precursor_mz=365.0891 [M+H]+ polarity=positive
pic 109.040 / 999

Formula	C16H14F2N4O2S
Smiles	Cc1sc(NC(=O)c2cnn(C)c2)nc1-c1ccc(OC(F)F)cc1
Instrument	Bruker timsTOF Pro 2
Collision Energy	40 eV
Ccs	188.7
